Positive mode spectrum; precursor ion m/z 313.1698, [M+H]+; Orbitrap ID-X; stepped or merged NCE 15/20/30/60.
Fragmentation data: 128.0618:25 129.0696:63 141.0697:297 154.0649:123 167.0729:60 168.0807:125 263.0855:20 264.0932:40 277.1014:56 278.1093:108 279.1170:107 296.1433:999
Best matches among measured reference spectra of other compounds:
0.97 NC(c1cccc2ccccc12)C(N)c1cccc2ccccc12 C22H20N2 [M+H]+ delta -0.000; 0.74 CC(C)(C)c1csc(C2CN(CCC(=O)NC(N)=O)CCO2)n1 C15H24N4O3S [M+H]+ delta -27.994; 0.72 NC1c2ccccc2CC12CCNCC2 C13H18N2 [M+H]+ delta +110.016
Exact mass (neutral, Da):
312.1626
What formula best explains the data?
C22H20N2
Equivalents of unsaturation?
14
Name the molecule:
(1S,2S)-1,2-di(naphthalen-2-yl)ethane-1,2-diamine
SMILES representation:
NC(c1ccc2ccccc2c1)C(N)c1ccc2ccccc2c1
